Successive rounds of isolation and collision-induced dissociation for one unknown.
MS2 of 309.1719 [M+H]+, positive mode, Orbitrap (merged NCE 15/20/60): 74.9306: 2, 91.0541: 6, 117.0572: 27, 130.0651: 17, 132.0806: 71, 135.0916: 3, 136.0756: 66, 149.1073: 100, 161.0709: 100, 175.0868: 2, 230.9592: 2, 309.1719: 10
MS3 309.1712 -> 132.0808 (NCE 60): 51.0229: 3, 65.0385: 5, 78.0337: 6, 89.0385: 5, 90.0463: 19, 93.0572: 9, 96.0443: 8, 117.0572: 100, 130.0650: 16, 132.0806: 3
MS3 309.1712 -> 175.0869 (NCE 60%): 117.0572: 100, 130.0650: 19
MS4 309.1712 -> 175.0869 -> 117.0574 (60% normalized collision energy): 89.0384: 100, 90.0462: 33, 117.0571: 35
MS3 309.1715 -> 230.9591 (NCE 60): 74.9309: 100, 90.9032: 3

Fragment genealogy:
C18H21N4O+ -(C9H11N3O)-> C9H10N+
C18H21N4O+ -(C8H10N2)-> C10H11N2O+ -(C2H4NO)-> C8H7N+
Question: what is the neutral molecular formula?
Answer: C18H20N4O
Question: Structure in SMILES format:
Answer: O=C(Nc1ccc2c(n1)CCC2)NC(c1ccccn1)C1CC1
